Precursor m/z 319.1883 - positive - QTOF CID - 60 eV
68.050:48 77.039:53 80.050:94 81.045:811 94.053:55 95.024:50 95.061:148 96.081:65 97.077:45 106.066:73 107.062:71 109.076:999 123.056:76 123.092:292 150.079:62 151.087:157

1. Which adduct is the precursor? [M+H]+
2. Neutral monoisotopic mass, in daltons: 318.1804
3. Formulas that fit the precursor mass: C15H22N6O2 (+1.9 ppm), C15H30N2OS2 (+3.4 ppm), C12H26ClF3N4 (+3.8 ppm), C10H22F4N6O (+6.0 ppm), C13H21F3N6 (+9.6 ppm); 24 CHNOPSFCl formulas within 10 ppm
4. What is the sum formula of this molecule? C15H22N6O2
5. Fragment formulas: 151.087 C8H11N2O+; 123.092 C7H11N2+; 123.056 C6H7N2O+; 109.076 C6H9N2+; 106.066 C7H8N+; 95.061 C5H7N2+; 81.045 C4H5N2+; 80.050 C5H6N+
6. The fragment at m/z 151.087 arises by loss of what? C7H12N4O
7. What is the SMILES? CCn1cc(C2OCCCC2NC(=O)C(C)n2cncn2)cn1
